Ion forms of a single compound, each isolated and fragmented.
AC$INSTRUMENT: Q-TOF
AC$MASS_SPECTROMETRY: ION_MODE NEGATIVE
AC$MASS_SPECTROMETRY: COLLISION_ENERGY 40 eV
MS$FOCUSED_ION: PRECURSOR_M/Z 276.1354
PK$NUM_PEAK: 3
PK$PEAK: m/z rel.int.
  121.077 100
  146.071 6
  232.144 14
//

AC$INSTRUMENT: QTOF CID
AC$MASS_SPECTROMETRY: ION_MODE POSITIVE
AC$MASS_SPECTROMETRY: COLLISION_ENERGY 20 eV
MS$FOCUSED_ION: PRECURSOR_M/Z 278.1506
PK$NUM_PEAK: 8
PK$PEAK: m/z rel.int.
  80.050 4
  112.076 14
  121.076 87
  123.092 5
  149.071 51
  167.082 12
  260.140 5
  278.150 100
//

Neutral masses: 277.1427 from 276.1354 as [M-H]-; 277.1433 from 278.1506 as [M+H]+.
{"formula": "C14H19N3O3", "fragments": "from the [M+H]+ precursor, 260.140 C14H18N3O2+; 149.071 C8H9N2O+; 123.092 C7H11N2+; 121.076 C7H9N2+; 112.076 C6H10NO+", "smiles": "Cc1nc(C)c(C(=O)N2CC(C)C(C(=O)O)C2)nc1C"}
